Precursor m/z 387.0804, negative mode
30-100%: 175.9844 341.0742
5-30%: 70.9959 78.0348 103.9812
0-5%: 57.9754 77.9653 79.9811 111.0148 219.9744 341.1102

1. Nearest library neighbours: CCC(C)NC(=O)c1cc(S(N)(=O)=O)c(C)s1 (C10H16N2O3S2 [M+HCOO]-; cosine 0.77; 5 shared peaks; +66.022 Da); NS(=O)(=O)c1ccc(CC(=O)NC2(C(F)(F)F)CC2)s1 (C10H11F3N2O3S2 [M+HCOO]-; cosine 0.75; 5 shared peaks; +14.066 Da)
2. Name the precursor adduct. [M+HCOO]-
3. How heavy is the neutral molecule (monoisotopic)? 342.0820
4. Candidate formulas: C13H18N4O3S2 (+0.5 ppm), C16H17F2O4P (-3.1 ppm), C14H11FN8S (+3.1 ppm), C10H16F6N2O2S (-4.3 ppm); 53 CHNOPSFCl formulas within 5 ppm
5. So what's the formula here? C13H18N4O3S2
6. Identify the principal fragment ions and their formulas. 341.0742 C13H17N4O3S2-, 175.9844 C5H6NO2S2-, 78.0348 C5H4N-
7. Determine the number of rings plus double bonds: 7
8. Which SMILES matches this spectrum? O=S(N)(=O)c1cc(C)c(C(=O)NCCCn2ccnc2C)s1
9. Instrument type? Orbitrap ID-X
10. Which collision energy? NCE 15/20/60 merged
